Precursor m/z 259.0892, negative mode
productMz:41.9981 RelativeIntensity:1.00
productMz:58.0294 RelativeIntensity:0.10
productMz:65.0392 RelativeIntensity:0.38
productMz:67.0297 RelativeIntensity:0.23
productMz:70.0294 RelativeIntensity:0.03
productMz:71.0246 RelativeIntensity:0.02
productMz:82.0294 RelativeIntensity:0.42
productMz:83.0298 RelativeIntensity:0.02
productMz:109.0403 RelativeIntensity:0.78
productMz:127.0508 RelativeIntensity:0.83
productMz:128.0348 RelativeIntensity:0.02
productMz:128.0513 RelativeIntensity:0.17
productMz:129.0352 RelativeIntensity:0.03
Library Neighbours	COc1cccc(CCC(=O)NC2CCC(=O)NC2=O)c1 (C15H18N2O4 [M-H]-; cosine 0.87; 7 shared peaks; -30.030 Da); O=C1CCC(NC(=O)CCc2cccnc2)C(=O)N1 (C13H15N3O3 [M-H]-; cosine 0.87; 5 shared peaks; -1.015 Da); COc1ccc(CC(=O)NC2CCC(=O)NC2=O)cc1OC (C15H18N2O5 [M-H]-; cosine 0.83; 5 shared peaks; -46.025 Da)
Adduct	[M-H]-
Candidate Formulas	C8H19Cl2FN4 (-2.3 ppm), C11H14F2N2O3 (-3.0 ppm), C11H17ClF4 (+3.8 ppm); 12 CHNOPSFCl formulas within 5 ppm
Formula	C11H14F2N2O3
Fragments	127.0508 C5H7N2O2-, 109.0403 C5H5N2O-, 41.9981 CNO-
Smiles	O=C1CCC(NC(=O)C2CCC(F)(F)C2)C(=O)N1
Instrument	Orbitrap ID-X
Collision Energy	NCE 60
